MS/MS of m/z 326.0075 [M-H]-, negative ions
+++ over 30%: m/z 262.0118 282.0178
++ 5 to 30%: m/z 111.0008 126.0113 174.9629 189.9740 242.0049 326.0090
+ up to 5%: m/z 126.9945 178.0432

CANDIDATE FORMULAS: C11H12ClF2NO4S (+1.3 ppm), C11H15ClFNO3S2 (-5.5 ppm), C11H13Cl2F2N3S (-8.4 ppm), C9H6ClN7O5 (+8.8 ppm), C13H11Cl2N3O3 (-9.1 ppm); 97 CHNOPSFCl formulas within 10 ppm
FORMULA: C11H12ClF2NO4S
GROUPS: carboxylic acid; sulfonamide; benzene ring; aryl chloride
SMILES: c1(S(=O)(=O)NCC(F)(F)CC)ccc(C(=O)O)cc1Cl
INSTRUMENT: Bruker timsTOF Pro 2
COLLISION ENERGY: stepped 20/40/60 eV
CCS: 167.9
